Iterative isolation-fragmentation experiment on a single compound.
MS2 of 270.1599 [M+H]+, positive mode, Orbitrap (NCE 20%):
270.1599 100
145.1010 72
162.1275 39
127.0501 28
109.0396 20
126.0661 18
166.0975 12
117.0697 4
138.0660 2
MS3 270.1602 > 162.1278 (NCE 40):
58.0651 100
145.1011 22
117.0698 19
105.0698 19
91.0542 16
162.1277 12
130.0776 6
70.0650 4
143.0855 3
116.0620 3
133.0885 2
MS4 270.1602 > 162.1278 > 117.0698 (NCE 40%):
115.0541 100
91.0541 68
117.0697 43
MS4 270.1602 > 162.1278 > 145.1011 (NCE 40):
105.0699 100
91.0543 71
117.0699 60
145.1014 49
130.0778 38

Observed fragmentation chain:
C16H20N3O+ -(C5H4N2O)-> C11H16N+ -(C2H7N)-> C9H9+
C16H20N3O+ -(C5H4N2O)-> C11H16N+ -(H3N)-> C11H13+
- Which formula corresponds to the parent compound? C16H19N3O
- Can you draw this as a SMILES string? CCC1Cc2ccccc2CN1C(=O)c1cc(C)[nH]n1
